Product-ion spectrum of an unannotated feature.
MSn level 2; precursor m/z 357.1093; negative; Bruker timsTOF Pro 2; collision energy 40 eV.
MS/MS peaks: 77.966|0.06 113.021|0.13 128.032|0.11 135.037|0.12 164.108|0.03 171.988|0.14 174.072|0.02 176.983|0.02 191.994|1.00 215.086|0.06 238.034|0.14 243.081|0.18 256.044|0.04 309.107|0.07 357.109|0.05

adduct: [M-H]-
formula: C16H20F2N2O3S
smiles: O=C(NCC1CC1)C1(NS(=O)(=O)c2cccc(F)c2F)CCCC1
